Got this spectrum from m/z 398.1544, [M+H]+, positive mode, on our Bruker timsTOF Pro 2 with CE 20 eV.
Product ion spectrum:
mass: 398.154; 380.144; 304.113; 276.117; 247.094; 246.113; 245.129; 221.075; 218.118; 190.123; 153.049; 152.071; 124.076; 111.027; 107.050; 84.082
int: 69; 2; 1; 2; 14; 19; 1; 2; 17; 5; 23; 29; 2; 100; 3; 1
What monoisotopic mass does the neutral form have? 397.1460
Give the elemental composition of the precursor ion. C21H24N3O3S+
For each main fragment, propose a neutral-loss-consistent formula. 153.049 C7H9N2S+, 152.071 C8H10NO2+, 111.027 C6H7S+
m/z 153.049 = C7H9N2S+
To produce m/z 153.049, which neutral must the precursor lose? C14H15NO3
Anyone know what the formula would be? C21H23N3O3S
What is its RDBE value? 12
List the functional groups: amide; benzene ring; piperidine; thiophene
SMILES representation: Cc1ccc(Cc2noc(C3CCCN(C(=O)COc4ccccc4)C3)n2)s1
What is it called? 1-(3-{3-[(5-methylthiophen-2-yl)methyl]-1,2,4-oxadiazol-5-yl}piperidin-1-yl)-2-phenoxyethan-1-one
